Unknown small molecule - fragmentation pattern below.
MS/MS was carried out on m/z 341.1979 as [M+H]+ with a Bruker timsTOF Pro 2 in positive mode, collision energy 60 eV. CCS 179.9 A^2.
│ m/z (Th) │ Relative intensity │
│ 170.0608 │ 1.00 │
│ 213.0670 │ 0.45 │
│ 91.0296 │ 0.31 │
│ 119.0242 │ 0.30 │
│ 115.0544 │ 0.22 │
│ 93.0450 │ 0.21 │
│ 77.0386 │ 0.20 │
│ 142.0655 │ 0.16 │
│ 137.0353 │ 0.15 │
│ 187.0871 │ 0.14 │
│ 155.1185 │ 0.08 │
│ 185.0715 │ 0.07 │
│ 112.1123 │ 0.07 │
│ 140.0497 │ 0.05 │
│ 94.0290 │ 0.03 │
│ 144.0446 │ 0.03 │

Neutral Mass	340.1899
Fragments	213.0670 C12H9N2O2+; 170.0608 C11H8NO+; 91.0296 C5H3N2+
Diagnostic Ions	77.0386 = phenyl
Formula	C19H24N4O2
Rdbe	10
Smiles	CN(C)C1CC(CNC(=O)Nc2cccc(Oc3ccccc3)n2)C1
